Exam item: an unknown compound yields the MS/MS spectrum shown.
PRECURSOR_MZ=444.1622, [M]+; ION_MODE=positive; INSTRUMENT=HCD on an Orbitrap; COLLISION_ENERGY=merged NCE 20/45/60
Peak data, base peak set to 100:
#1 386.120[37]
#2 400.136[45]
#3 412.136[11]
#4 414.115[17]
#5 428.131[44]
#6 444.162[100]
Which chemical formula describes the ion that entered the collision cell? C27H23FNO4+. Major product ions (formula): 428.131 C26H19FNO4+; 414.115 C25H17FNO4+; 412.136 C26H19FNO3+; 400.136 C25H19FNO3+; 386.120 C24H17FNO3+. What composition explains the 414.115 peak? C25H17FNO4+. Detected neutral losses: CH4O (methanol) to 412.136. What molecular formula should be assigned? C27H23FNO4+. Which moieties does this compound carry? methoxy; benzene ring; pyridine; aryl fluoride. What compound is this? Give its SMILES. COc1ccc2c(Cc3ccccc3F)c3[n+](cc2c1OC)CCc1cc2c(cc1-3)OCO2.
